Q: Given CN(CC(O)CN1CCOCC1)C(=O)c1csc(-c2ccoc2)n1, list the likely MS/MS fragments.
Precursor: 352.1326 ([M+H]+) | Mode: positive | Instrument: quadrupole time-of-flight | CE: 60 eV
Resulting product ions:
S (>30%): 177.996 [C8H4NO2S+]
M (5-30%): 150.002 [C7H4NOS+], 126.092 [C7H12NO+], 122.007 [C6H4NS+], 106.029, 100.076 [C5H10NO+]
W (<5%): 98.097 [C6H12N+]
CCS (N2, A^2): 181.4
